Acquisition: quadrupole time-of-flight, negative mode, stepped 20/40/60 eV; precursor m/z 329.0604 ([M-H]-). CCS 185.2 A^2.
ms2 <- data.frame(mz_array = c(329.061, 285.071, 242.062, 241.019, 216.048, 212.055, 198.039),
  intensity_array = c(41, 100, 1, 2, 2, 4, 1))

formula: C16H14N2O4S
neutral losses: CO2 (carbon dioxide) to 285.071
groups: carboxylic acid, amide, lactam, benzene ring, piperazine, thiophene
smiles: O=C(c1ccc(C(=O)O)cc1)N1CCNC(=O)C1c1cccs1
name: 4-[3-oxo-2-(thiophen-2-yl)piperazine-1-carbonyl]benzoic acid
